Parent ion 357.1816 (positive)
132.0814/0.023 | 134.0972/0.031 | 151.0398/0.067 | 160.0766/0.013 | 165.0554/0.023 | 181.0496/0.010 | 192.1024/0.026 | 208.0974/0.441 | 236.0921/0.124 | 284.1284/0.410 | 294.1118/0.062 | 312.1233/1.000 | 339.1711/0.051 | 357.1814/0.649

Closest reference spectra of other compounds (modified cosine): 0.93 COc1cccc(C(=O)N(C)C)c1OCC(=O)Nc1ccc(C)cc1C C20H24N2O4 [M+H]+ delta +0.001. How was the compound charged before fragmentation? [M+H]+. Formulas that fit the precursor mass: C20H24N2O4 (+2.0 ppm), C10H22F2N8O4 (+3.1 ppm), C12H28N4O6S (+3.8 ppm), C15H22F2N6O2 (-8.2 ppm); 58 CHNOPSFCl formulas within 10 ppm. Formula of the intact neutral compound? C20H24N2O4. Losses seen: C2H7N (dimethylamine or ethylamine) to 312.1233. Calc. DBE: 10. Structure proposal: COc1cccc(C(=O)N(C)C)c1OCC(=O)Nc1cccc(C)c1C. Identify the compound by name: 2-{[(2,3-dimethylphenyl)carbamoyl]methoxy}-3-methoxy-N,N-dimethylbenzamide. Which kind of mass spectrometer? Bruker timsTOF Pro 2. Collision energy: 20 eV. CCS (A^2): 183.0.
